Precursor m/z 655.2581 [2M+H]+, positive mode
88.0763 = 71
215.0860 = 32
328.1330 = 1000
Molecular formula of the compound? C14H21N3O4S
Assign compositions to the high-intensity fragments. 88.0763 C4H10NO+
RDB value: 6
Name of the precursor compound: 1-{[3-(N-methylmethanesulfonamido)phenyl]methyl}-3-[(1s,3s)-3-hydroxycyclobutyl]urea
Identify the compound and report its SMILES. CN(c1cccc(CNC(=O)NC2CC(O)C2)c1)S(C)(=O)=O
Instrument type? Bruker timsTOF Pro 2
Energy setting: 20 eV
CCS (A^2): 235.0
